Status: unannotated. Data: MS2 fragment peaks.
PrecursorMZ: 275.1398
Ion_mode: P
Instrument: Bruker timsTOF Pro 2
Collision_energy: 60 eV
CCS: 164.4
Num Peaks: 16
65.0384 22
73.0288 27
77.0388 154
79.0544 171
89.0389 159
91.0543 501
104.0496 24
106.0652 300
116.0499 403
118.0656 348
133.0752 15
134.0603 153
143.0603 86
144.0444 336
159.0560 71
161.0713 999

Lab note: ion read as [M+H]+, so M = 275.1398 - 1.0073 = 274.1325 Da.
19 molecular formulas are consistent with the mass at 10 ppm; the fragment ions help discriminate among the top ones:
C15H18N2O3 +2.8 ppm, 100%
C13H15FN6 -6.2 ppm, 58%
C8H15FN8O2 +8.5 ppm, 89%
The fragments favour C15H18N2O3 (+2.8 ppm; RDBE 8).
Candidate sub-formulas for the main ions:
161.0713 C9H9N2O+, loss of C6H10O2
159.0560 C9H7N2O+, loss of C6H12O2
144.0444 C9H6NO+, loss of C6H13NO2
143.0603 C9H7N2+, loss of C6H12O3
79.0544 C6H7+, loss of C9H12N2O3
77.0388 C6H5+, loss of C9H14N2O3; phenyl
Q: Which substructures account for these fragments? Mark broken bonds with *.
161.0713 *n1cnc2c(C)cccc2c1=O
159.0560 *n1cnc2c(C)cccc2c1=O
Output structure Cc1cccc2c(=O)n(CCC(=O)OC(C)C)cnc12, formula C15H18N2O3.
